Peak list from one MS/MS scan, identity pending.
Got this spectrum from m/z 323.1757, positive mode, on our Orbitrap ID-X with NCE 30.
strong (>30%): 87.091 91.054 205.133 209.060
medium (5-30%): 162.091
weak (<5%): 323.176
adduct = [M+H]+
precursor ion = C20H23N2O2+
fragments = 205.133 C12H17N2O+; 91.054 C7H7+; 87.091 C4H11N2+
formula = C20H22N2O2
name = 1,4-bis(phenylacetyl)piperazine
smiles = O=C(Cc1ccccc1)N1CCN(C(=O)Cc2ccccc2)CC1
